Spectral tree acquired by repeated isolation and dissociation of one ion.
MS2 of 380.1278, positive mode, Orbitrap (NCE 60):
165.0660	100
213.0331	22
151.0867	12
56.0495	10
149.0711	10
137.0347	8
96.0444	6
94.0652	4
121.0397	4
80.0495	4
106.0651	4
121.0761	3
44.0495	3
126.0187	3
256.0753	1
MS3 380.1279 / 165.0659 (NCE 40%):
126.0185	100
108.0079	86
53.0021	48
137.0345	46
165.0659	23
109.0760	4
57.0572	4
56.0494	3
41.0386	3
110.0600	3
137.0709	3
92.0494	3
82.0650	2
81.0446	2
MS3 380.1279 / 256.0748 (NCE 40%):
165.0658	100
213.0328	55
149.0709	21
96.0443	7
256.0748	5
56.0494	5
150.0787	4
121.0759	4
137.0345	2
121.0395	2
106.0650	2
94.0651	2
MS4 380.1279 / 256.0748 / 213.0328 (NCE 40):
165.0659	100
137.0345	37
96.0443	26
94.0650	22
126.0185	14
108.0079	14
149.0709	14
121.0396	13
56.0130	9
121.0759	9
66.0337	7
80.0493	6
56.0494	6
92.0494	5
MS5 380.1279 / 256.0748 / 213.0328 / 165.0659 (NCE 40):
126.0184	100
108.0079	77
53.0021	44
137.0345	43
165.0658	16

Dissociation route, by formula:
C17H22N3O5S+, minus C7H8O2 gives C10H14N3O3S+, minus C2H5N gives C8H9N2O3S+, minus OS gives C8H9N2O2+
Precursor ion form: [M+H]+
Neutral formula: C17H21N3O5S
Structure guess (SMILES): COc1ccccc1OCCNS(=O)(=O)c1cc2n(c1)CCCNC2=O
